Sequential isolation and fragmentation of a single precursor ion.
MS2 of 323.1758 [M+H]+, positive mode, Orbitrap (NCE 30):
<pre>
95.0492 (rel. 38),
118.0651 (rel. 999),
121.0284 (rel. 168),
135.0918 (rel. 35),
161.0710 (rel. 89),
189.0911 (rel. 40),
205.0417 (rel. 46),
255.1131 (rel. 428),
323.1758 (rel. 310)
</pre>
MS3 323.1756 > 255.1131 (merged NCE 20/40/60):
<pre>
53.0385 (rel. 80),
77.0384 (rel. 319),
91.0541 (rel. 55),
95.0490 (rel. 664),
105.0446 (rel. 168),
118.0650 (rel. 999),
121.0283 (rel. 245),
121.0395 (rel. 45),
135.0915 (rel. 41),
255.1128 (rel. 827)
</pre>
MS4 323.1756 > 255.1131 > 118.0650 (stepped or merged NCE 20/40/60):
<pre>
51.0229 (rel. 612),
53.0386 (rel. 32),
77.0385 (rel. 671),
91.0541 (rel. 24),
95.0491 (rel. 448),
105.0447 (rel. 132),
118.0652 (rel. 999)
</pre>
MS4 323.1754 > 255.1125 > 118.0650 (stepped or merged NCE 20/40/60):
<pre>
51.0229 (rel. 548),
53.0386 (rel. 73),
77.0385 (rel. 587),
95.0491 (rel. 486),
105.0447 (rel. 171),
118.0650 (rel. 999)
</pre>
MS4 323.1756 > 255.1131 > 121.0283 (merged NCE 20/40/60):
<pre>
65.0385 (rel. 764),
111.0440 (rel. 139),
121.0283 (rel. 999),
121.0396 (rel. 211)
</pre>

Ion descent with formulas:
C20H23N2O2+ -(C5H8)-> C15H15N2O2+ -(C7H7NO2)-> C8H8N+
C20H23N2O2+ -(C5H8)-> C15H15N2O2+ -(C7H7NO2)-> C8H8N+
C20H23N2O2+ -(C5H8)-> C15H15N2O2+ -(C8H10N2)-> C7H5O2+
1. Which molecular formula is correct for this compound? C20H22N2O2
2. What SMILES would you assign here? CC(=NNC(=O)c1ccc(OC2CCCC2)cc1)c1ccccc1
